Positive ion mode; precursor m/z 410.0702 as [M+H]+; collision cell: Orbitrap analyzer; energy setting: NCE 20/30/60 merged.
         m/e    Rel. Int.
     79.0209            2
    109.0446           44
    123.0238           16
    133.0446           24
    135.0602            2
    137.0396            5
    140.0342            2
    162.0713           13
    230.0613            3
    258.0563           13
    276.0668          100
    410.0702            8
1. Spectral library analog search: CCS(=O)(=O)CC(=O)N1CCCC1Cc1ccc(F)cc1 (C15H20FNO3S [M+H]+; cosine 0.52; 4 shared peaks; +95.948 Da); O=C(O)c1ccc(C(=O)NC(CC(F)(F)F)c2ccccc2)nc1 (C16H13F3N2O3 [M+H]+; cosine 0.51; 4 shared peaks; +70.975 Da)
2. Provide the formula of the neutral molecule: C21H13ClFN3O3
3. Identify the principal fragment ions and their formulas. 137.0396 C8H6FO+, 123.0238 C7H4FO+, 109.0446 C7H6F+
4. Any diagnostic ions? 109.0446 = fluorobenzyl
5. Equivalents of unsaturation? 16
6. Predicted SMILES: c1cc(C(=O)Cn2cccc(-c3nc(-c4ccccc4Cl)no3)c2=O)ccc1F
